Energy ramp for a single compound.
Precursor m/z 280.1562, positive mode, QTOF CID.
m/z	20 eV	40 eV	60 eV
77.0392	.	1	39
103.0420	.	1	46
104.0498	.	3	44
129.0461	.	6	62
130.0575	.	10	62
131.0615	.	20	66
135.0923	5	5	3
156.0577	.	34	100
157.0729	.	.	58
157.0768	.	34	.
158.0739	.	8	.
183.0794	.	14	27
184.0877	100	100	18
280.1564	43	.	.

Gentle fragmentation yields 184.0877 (C11H10N3+) as the main ion, while stronger fragmentation makes 156.0577 (C9H6N3+) the main ion.
Adduct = [M+H-H2O]+
Fragments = 184.0877 C11H10N3+; 183.0794 C11H9N3+; 157.0768 C10H9N2+; 156.0577 C9H6N3+; 131.0615 C8H7N2+; 104.0498 C7H6N+; 103.0420 C7H5N+; 77.0392 C6H5+
Formula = C16H19N5O
Smiles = c1ncccc1C1C(CNC(=O)c2cnccn2)CCN1C
